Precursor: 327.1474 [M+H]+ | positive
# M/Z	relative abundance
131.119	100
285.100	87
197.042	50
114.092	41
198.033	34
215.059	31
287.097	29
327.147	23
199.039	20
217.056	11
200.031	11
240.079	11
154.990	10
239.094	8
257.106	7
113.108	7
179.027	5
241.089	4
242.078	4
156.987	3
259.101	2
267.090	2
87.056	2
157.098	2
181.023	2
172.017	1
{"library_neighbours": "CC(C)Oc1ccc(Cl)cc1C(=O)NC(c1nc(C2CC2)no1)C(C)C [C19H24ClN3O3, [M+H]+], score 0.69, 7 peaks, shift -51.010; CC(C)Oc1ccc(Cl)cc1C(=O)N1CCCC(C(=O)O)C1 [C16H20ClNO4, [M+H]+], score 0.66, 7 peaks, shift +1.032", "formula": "C16H23ClN2O3", "fragments": "285.100 C13H18ClN2O3+, 131.119 C6H15N2O+, 114.092 C6H12NO+", "smiles": "CC(C)Oc1ccc(Cl)cc1C(=O)NCCNC(=O)C(C)C", "instrument": "Bruker timsTOF Pro 2", "collision_energy": "20 eV", "ccs": "178.9"}
